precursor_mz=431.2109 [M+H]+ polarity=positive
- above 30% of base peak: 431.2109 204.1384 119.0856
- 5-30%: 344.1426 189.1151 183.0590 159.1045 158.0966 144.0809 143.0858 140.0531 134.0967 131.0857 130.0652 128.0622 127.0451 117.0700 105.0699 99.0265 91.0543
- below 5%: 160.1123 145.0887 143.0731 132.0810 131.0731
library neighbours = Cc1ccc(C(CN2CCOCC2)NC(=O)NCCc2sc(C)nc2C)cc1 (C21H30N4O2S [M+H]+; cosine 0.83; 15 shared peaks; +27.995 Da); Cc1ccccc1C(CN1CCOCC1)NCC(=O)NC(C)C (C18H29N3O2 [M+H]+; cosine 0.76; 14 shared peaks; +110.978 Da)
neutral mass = 430.2039
formula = C22H30N4O3S
precursor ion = C22H31N4O3S+
fragments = 204.1384 C13H18NO+, 183.0590 C8H11N2OS+, 119.0856 C9H11+
smiles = Cc1ccc(C(CN2CCOCC2)NC(=O)C(=O)NCCc2sc(C)nc2C)cc1
instrument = Orbitrap ID-X, MSn scans merged into one pseudo-MS2
collision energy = merged NCE 15/20/40/60
